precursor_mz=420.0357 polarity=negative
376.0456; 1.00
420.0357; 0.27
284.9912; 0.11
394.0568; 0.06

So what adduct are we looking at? [M-H]-
Which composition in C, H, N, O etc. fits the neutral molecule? C22H15NO4S2
Interpreted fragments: 376.0456 C21H14NO2S2-; 284.9912 C14H7NO2S2-
Which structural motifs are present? carboxylic acid, lactam, thioether, benzene ring, furan
Give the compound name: Leukadherin-1
Identify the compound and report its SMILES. O=C(O)c1ccc(-c2ccc(C=C3SC(=S)N(Cc4ccccc4)C3=O)o2)cc1
Which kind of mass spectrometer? Orbitrap ID-X
CE: 20% (normalized)
